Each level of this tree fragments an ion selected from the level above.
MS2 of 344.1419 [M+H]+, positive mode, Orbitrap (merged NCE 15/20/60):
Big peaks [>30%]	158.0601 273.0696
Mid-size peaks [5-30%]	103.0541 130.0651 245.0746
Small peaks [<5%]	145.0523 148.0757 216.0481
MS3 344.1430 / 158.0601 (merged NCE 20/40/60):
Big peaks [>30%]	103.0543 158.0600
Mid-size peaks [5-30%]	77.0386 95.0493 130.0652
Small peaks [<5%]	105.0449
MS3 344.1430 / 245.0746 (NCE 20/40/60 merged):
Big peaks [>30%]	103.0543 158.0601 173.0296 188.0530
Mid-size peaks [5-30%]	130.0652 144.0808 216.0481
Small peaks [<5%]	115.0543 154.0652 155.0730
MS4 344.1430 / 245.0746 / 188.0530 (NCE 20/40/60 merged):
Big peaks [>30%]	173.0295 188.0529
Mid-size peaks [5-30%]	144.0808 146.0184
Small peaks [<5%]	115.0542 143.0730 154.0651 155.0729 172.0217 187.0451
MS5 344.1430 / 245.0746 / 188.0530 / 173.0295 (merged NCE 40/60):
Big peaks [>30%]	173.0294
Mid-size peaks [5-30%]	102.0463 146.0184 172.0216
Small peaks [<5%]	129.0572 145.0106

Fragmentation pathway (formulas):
C18H22N3O2S+, minus C8H14N2OS gives C10H8NO+
C18H22N3O2S+, minus C5H9NO gives C13H13N2OS+, minus C2H3NO gives C11H10NS+, minus CH3 gives C10H7NS+
formula	C18H21N3O2S
smiles	C(NC(=O)C1CSCN1C(=O)c1cc2cccc(C)c2[nH]1)C1CC1
